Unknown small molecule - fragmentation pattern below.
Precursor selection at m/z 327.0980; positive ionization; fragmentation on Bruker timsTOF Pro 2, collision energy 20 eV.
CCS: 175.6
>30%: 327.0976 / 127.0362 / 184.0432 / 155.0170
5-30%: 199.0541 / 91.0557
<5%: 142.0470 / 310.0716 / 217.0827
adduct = [M+H]+
formula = C15H16F2N2O2S
smiles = CNS(=O)(=O)c1cccc(CNCc2c(F)cccc2F)c1
